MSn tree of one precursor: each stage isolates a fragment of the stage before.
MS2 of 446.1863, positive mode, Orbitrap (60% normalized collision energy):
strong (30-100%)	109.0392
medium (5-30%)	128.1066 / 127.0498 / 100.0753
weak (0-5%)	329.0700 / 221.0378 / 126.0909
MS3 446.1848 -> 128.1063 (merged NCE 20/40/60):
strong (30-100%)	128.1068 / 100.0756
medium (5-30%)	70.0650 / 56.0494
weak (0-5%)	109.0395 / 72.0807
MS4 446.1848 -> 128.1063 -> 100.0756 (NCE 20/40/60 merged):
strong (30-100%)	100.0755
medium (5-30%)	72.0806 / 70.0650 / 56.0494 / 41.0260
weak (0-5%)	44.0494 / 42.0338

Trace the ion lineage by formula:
C21H28N5O4S+ -(C14H14N4O3S)-> C7H14NO+ -(C2H4)-> C5H10NO+
Adduct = [M+H]+
Formula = C21H27N5O4S
Smiles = COc1ccc(OC)c2sc(N(CCCN3CCOCC3)C(=O)c3ccn(C)n3)nc12
